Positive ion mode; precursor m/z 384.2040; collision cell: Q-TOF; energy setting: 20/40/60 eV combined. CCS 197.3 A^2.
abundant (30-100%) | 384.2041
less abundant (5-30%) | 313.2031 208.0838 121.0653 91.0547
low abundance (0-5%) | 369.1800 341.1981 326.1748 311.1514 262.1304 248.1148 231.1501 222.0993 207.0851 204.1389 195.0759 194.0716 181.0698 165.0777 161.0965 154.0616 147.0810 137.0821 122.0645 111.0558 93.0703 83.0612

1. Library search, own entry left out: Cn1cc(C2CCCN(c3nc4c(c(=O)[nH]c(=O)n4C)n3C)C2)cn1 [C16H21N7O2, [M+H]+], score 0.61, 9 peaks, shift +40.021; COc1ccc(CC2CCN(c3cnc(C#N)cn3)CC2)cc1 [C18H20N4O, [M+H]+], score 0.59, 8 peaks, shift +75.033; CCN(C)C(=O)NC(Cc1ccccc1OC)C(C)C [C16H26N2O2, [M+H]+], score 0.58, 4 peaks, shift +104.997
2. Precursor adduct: [M+H]+
3. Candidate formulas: C14H31Cl2N7O (0.0 ppm), C15H28F3N5OS (+0.1 ppm), C20H25N5O3 (+2.6 ppm), C12H30ClN9OS (-4.0 ppm); 52 CHNOPSFCl formulas within 10 ppm
4. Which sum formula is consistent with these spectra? C20H25N5O3
5. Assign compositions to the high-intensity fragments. 262.1304 C12H16N5O2+, 208.0838 C8H10N5O2+, 121.0653 C8H9O+, 91.0547 C7H7+
6. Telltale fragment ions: 91.0547 = benzyl/tropylium
7. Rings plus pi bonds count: 11
8. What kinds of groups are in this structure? methoxy, benzene ring, piperidine, imidazole, pyrimidine
9. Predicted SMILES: c1(OC)ccccc1CC1CCN(c2nc3c(c(=O)[nH]c(=O)n3C)n2C)CC1
10. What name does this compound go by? 8-{4-[(2-methoxyphenyl)methyl]piperidin-1-yl}-3,7-dimethyl-2,3,6,7-tetrahydro-1H-purine-2,6-dione
